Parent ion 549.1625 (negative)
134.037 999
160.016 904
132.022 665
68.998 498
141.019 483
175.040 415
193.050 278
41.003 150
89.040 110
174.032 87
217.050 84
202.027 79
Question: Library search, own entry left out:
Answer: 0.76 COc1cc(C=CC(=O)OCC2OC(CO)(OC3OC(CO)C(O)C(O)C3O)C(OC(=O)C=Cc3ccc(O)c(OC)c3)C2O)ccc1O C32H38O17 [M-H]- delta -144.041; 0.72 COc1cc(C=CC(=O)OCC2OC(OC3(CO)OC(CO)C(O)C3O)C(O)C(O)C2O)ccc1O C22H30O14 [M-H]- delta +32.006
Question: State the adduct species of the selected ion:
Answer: [M-H]-
Question: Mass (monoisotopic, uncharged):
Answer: 550.1686
Question: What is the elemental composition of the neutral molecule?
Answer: C26H30O13
Question: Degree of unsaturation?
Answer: 12
Question: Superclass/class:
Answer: Cinnamic acids and derivatives / Hydroxycinnamic acids and derivatives
Question: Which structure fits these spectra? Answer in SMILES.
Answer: C=CC1C(OC2OC(CO)C(O)C(OC(=O)C=Cc3ccc(O)c(OC)c3)C2O)OC=C2C(=O)OCCC21O
Question: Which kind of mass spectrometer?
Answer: Orbitrap ID-X, MSn scans merged into one pseudo-MS2
Question: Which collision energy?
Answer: merged NCE 20/30/40/60
